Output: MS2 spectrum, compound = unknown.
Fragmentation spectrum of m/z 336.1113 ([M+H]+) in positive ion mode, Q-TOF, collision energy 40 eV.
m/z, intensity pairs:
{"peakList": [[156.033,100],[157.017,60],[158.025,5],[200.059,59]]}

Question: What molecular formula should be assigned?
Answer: C16H18ClN3O3
Question: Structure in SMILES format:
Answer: COc1ccc2c(c1)CN(C(=O)c1nn(C)c(C)c1Cl)CCO2
Question: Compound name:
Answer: 4-(4-chloro-1,5-dimethyl-1H-pyrazole-3-carbonyl)-7-methoxy-2,3,4,5-tetrahydro-1,4-benzoxazepine
